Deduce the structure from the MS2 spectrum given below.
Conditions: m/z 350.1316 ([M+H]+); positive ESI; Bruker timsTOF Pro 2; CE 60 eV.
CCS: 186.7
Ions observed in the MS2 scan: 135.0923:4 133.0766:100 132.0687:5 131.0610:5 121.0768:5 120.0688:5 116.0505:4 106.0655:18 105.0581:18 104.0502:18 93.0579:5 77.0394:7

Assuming [M+H]+, what neutral mass results? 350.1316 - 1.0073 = 349.1243 Da.
77 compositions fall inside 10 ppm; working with C17H17F2N3O3 (+1.5 ppm; RDBE 10).
The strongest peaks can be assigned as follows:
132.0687 C8H8N2+, loss of C9H10F2NO3
106.0655 C7H8N+, loss of C10H10F2N2O3
Substructures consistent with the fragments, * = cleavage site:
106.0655 *CNc1cccc(*)c1
We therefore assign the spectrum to COCC(=O)Nc1cccc(NCC(=O)Nc2ccc(F)c(F)c2)c1, a compound of formula C17H17F2N3O3.
